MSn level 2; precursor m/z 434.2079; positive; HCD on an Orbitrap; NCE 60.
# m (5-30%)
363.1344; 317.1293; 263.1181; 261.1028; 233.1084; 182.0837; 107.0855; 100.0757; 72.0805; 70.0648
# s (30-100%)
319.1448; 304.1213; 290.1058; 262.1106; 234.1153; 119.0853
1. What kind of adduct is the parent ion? [M+H]+
2. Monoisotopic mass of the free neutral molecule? 433.2002
3. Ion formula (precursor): C25H28N3O4+
4. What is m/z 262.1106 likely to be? C17H14N2O+
5. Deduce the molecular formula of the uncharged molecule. C25H27N3O4
6. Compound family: Alkaloids and derivatives / Camptothecins
7. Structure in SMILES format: c12nc3ccccc3c(CCNC(C)C)c1Cn1c-2cc2c(c1=O)COC(=O)C2(O)CC
8. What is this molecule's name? Belotecan
